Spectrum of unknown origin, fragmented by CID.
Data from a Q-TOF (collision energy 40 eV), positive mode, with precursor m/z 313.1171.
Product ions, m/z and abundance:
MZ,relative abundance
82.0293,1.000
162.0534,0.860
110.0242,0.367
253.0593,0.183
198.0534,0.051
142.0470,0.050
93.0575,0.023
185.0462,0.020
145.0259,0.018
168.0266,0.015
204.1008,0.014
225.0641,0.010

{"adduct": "[M+H]+", "formula": "C15H15F3N2O2", "smiles": "CC(C)N(C(=O)Cc1ccon1)c1cccc(C(F)(F)F)c1"}
